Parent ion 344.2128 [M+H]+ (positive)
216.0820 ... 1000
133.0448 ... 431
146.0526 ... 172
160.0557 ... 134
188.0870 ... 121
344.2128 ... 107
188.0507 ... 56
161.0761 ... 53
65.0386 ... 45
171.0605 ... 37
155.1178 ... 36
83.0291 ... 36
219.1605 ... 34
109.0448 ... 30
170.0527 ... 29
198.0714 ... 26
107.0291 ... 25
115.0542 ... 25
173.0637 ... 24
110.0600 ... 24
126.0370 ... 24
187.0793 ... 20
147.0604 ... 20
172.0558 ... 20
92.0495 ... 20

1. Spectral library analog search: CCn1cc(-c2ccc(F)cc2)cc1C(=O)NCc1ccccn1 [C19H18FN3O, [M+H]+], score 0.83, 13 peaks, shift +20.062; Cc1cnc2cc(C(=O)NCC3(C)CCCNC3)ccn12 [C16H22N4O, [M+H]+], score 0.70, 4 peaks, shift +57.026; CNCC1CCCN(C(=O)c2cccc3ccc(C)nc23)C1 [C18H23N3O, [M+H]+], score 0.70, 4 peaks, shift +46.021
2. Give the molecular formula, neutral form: C20H26FN3O
3. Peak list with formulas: 216.0820 C13H11FNO+; 188.0870 C12H11FN+; 188.0507 C11H7FNO+; 160.0557 C10H7FN+; 65.0386 C5H5+
4. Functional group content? amide; tertiary amine; benzene ring; piperazine; aryl fluoride
5. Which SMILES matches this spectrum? CCCN1CCN(C(=O)c2cc(-c3ccc(F)cc3)cn2CC)CC1
6. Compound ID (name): 1-[1-ETHYL-4-(4-FLUOROPHENYL)-1H-PYRROLE-2-CARBONYL]-4-PROPYLPIPERAZINE
7. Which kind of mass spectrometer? Orbitrap ID-X, MSn scans merged into one pseudo-MS2
8. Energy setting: merged NCE 20/30/40/60
